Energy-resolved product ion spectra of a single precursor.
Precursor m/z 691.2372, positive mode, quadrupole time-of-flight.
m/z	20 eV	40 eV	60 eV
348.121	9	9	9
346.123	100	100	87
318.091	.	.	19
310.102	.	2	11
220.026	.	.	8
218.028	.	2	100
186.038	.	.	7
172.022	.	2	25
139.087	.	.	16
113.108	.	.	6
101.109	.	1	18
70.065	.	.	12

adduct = [2M+H]+
fragments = 218.028 C11H8NO2S+, 172.022 C10H6NS+, 139.087 C7H11N2O+, 101.109 C5H13N2+, 70.065 C4H8N+
formula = C17H19N3O3S
smiles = CNC1CCN(C(=O)CN2c3cccc4cccc(c34)S2(=O)=O)C1
